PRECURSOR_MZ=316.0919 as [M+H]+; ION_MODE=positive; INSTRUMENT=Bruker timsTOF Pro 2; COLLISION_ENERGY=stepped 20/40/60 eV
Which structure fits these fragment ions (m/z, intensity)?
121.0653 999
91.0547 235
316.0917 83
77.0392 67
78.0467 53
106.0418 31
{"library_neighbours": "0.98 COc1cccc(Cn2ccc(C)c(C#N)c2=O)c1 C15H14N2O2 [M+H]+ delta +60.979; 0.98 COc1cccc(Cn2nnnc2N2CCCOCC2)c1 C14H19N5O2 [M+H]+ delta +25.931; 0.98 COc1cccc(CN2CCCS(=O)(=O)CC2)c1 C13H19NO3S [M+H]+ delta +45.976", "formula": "C16H14FN3OS", "smiles": "COc1cccc(CSc2nnc(-c3ccccc3F)[nH]2)c1"}
